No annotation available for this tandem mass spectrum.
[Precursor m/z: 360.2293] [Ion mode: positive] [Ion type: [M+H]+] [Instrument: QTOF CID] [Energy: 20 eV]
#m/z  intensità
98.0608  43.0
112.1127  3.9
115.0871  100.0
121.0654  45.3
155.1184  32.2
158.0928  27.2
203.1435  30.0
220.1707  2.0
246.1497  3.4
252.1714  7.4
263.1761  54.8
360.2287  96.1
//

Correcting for [M+H]+, the parent compound comes out at 360.2293 - 1.0073 = 359.2220 Da.
We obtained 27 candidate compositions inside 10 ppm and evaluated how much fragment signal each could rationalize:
C17H30FN3O4 0.0 ppm, 75%
C20H29N3O3 +3.2 ppm, 100%
C15H30ClN7O +5.5 ppm, 84%
C14H30N7O2P +6.0 ppm, 100%
C13H26FN9O2 +7.4 ppm, 100%
Tied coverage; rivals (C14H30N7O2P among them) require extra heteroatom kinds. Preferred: C20H29N3O3, +3.2 ppm, RDBE 8.
Annotated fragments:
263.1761 C15H23N2O2+, loss of C5H7NO
203.1435 C14H19O+, loss of C6H11N3O2
158.0928 C6H12N3O2+, loss of C14H18O
155.1184 C8H15N2O+, loss of C12H15NO2
121.0654 C8H9O+, loss of C12H21N3O2
115.0871 C5H11N2O+, loss of C15H19NO2
98.0608 C5H8NO+, loss of C15H22N2O2
Interpreted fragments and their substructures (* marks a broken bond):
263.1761 *NC(=O)NCC1(c2ccc(OC)cc2)CCCCC1
203.1435 *CC1(c2ccc(OC)cc2)CCCCC1
158.0928 *NC(=O)NC1CC(=O)N(C)C1
155.1184 *NC(=O)NCC1(*)CCCCC1
The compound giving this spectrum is 1-{[1-(4-methoxyphenyl)cyclohexyl]methyl}-3-(1-methyl-5-oxopyrrolidin-3-yl)urea, C20H29N3O3, SMILES C1(CNC(=O)NC2CC(=O)N(C)C2)(c2ccc(OC)cc2)CCCCC1.
